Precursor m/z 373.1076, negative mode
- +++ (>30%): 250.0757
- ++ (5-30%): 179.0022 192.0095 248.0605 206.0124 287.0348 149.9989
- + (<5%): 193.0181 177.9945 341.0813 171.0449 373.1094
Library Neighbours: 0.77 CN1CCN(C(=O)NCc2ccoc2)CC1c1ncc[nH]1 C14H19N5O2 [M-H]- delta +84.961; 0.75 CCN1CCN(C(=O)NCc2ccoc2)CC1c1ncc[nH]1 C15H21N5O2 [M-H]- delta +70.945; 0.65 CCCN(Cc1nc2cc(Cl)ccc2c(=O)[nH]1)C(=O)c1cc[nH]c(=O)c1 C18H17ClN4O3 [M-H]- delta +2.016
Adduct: [M-H]-
Neutral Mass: 374.1146
Candidate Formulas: C10H21Cl2FN8O2 (+0.1 ppm), C18H19ClN4O3 (+0.8 ppm), C15H28ClFO3S2 (-1.0 ppm); 131 CHNOPSFCl formulas within 10 ppm
Formula: C18H19ClN4O3
Fragments: 250.0757 C12H13ClN3O-, 248.0605 C12H11ClN3O-, 179.0022 C8H4ClN2O-
Groups: amide, benzene ring, pyrimidine, aryl chloride
Smiles: CCCN(Cc1nc2cc(Cl)ccc2c(=O)[nH]1)C(=O)c1c(C)noc1C
Instrument: Bruker timsTOF Pro 2
Collision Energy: 40 eV
Ccs: 187.8
